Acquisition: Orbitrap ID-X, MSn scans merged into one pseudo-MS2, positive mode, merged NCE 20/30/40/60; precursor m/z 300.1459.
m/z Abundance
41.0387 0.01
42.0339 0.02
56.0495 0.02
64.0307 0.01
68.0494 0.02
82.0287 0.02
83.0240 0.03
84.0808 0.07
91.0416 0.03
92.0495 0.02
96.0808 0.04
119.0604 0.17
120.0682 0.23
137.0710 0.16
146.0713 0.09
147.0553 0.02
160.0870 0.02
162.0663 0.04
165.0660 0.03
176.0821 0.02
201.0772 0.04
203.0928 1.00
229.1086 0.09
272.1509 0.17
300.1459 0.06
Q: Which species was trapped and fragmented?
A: [M+H]+
Q: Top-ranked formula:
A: C15H17N5O2
Q: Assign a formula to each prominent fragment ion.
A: 272.1509 C14H18N5O+, 203.0928 C10H11N4O+, 120.0682 C7H8N2+
Q: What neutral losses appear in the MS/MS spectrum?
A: CO (carbon monoxide) to 272.1509
Q: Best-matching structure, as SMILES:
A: Cc1noc(-c2ccc(N3CCN(C4CC4)C(=O)C3)nc2)n1
